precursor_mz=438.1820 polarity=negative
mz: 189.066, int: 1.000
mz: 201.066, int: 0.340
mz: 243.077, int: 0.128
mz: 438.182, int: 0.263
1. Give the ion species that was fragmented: [M-H]-
2. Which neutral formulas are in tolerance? C27H25N3O3 (-0.7 ppm), C14H30ClF4N7S (-3.5 ppm), C20H30FN5OS2 (+3.9 ppm), C24H32ClF2NS (-4.4 ppm); 75 CHNOPSFCl formulas within 5 ppm
3. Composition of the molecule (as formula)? C27H25N3O3
4. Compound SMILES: C1(=O)NC(CCC(=O)N2Cc3ccccc3-c3ccccc3C2)C(=O)N1c1cccc(C)c1
5. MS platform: Orbitrap ID-X
6. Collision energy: NCE 20%
